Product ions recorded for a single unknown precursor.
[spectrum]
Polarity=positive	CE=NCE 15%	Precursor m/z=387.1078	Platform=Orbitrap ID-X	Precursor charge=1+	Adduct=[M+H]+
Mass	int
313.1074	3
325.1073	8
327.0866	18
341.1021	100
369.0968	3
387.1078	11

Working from [M+H]+: M = 387.1078 - 1.0073 = 386.1005 Da.
Entry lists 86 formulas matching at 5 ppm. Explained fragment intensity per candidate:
C15H15N8O3P +0.1 ppm, 100%
C20H18O8 +0.9 ppm, 100%
C12H19F5O8 +1.3 ppm, 100%
Fragment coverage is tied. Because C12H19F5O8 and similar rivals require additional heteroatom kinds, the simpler C20H18O8 is chosen (+0.9 ppm; RDBE 12).
Breaking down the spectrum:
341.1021 C19H17O6+, loss of formic acid (or H2O + CO) (CH2O2)
327.0866 C18H15O6+, loss of C2H4O2
325.1073 C19H17O5+, loss of CH2O3
Putative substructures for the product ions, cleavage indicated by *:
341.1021 *C(=CC(=O)CC(*)OC)c1cc(O)c(-c2ccc(O)cc2)c(O)c1OC
The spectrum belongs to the C20H18O8 compound c1(O)c(OC)c(C2=CC(=O)CC(OC)C(=O)O2)cc(O)c1-c1ccc(O)cc1.
